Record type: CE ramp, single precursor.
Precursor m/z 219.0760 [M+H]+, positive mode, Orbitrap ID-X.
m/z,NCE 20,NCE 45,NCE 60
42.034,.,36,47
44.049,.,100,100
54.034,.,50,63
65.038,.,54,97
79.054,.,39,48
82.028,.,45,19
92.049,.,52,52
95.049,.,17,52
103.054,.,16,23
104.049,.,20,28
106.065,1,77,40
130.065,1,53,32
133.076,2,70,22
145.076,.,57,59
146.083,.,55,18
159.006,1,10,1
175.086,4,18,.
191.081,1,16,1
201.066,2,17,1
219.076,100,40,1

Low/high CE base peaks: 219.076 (C11H11N2O3+) / 44.049 (C2H6N+).
- Empirical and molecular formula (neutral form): C11H10N2O3
- Give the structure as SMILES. CC1=NN(c2ccc(C(=O)O)cc2)C(=O)C1
- Assigned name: 4-(3-Methyl-5-oxo-4,5-dihydro-1H-pyrazol-1-yl)benzoic acid
